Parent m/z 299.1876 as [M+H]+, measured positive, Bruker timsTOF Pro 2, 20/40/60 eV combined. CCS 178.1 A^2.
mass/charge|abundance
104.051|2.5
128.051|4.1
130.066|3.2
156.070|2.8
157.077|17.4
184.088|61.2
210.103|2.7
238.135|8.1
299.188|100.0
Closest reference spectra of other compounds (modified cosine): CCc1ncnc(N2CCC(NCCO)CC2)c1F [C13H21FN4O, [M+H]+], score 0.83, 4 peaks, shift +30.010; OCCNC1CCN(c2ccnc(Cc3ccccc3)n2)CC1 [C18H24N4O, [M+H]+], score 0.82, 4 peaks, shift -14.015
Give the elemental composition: C17H22N4O
Note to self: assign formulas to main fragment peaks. 238.135 C15H16N3+; 184.088 C11H10N3+; 157.077 C10H9N2+
Give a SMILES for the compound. OCCNC1CCN(c2cc(-c3ccccc3)ncn2)CC1
